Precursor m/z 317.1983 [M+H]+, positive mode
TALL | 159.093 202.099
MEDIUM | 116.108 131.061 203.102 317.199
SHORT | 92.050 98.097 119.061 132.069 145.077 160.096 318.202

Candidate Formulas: C14H25FN4O3 (-0.1 ppm), C17H24N4O2 (+3.5 ppm), C11H26F2N4O4 (-3.8 ppm), C10H21FN10O (+8.3 ppm); 19 CHNOPSFCl formulas within 10 ppm
Formula: C17H24N4O2
Smiles: CC1(O)CCN(C(=O)NCCCc2nc3ccccc3[nH]2)CC1
Instrument: Bruker timsTOF Pro 2
Collision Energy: stepped 20/40/60 eV
